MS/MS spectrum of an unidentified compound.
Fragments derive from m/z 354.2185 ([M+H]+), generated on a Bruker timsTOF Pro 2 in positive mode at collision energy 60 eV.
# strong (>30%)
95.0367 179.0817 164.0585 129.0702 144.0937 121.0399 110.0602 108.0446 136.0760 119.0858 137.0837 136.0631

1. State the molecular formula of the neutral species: C21H27N3O2
2. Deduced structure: c1cc(C)c(C2CCCN2C(=O)NC(C)c2ccncc2OC)c(C)c1
